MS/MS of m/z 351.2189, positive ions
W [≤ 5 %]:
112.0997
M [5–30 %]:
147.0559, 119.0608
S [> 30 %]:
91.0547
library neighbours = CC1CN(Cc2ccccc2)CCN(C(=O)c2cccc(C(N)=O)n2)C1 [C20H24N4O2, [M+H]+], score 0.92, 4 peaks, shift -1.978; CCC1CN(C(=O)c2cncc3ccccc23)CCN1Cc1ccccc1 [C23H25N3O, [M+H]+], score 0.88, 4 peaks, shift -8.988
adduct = [M+H]+
formula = C21H26N4O
name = 1-benzyl-4-(2-cyclopropylpyrimidine-5-carbonyl)-6-methyl-1,4-diazepane
smiles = CC1CN(Cc2ccccc2)CCN(C(=O)c2cnc(C3CC3)nc2)C1
instrument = Bruker timsTOF Pro 2
collision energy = 40 eV
ccs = 188.5
